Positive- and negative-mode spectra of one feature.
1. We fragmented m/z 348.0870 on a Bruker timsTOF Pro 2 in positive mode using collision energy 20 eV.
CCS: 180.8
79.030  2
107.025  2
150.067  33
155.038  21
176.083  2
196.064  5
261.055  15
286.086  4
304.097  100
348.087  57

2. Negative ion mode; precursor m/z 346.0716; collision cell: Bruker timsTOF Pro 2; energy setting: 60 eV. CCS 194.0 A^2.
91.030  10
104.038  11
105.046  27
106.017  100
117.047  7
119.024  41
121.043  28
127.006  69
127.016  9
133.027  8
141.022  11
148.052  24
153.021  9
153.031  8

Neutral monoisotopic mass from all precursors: 347.0797 from 348.0870 as [M+H]+; 347.0789 from 346.0716 as [M-H]-.
Question: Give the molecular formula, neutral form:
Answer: C15H14ClN5O3
Question: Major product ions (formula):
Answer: from the [M+H]+ precursor, 304.097 C14H15ClN5O+; 286.086 C14H13ClN5+; 196.064 C9H11ClN3+; 155.038 C7H8ClN2+; 150.067 C7H8N3O+
Question: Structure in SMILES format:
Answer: O=C(O)c1cnc(C(=O)N2CCN(c3ccc(Cl)cn3)CC2)cn1
